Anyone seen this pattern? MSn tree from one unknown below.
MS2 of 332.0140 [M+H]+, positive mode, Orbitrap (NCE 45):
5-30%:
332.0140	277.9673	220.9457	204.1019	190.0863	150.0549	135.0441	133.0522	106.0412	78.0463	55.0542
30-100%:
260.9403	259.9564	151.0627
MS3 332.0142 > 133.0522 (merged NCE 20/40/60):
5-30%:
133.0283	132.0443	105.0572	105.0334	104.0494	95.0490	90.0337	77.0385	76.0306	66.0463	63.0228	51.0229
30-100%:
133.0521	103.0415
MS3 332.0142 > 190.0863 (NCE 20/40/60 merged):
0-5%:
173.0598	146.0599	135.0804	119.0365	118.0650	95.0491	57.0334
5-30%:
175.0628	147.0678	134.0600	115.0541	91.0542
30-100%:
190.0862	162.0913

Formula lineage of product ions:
C12H15INO2+ -(C4H8IO)-> C8H7NO+
C12H15INO2+ -(CH3I)-> C11H12NO2+
Question: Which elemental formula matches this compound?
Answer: C12H14INO2
Question: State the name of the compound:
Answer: 2-(2-iodo-3-methoxyphenyl)-4,4-dimethyl-4,5-dihydro-1,3-oxazole
Question: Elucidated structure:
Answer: c1(OC)cccc(C2=NC(C)(C)CO2)c1I
